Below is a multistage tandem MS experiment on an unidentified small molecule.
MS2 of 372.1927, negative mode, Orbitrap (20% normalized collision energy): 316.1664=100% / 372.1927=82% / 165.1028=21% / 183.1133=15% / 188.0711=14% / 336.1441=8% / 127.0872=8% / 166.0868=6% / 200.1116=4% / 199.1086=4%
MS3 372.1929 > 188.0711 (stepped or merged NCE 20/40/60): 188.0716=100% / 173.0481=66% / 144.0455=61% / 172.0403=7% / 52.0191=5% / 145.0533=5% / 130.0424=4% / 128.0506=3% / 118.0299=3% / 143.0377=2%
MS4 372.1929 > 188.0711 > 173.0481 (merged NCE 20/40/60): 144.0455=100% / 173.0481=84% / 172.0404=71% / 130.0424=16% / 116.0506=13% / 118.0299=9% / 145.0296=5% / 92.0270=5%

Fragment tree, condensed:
C20H26N3O4- -(C9H16N2O2)-> C11H10NO2- -(CH3)-> C10H7NO2-
Question: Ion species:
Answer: [M-H]-
Question: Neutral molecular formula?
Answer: C20H27N3O4
Question: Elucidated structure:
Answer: CCC(=O)N1CCCCC1C(=O)NC1CC(=O)N(c2cccc(OC)c2)C1
